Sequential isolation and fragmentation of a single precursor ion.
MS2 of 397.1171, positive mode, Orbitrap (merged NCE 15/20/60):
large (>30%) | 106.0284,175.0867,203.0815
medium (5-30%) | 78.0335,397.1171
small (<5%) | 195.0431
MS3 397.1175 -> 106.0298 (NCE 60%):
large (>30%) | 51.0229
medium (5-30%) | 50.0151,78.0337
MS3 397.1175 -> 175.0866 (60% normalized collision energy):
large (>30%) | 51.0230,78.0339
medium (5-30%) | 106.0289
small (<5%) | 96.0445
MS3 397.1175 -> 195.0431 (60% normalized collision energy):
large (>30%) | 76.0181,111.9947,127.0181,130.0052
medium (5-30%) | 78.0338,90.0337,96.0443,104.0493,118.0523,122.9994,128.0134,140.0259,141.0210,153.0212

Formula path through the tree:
C19H18ClN6O2+ -(C9H7ClN4O)-> C10H11N2O+
C19H18ClN6O2+ -(C11H10N2O2)-> C8H8ClN4+
1. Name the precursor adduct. [M+H]+
2. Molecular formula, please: C19H17ClN6O2
3. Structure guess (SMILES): O=C(Nc1ccn(-c2ncccc2Cl)n1)C1CCCN1C(=O)c1ccncc1
4. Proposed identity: N-[1-(3-chloropyridin-2-yl)-1H-pyrazol-3-yl]-1-(pyridine-4-carbonyl)pyrrolidine-2-carboxamide
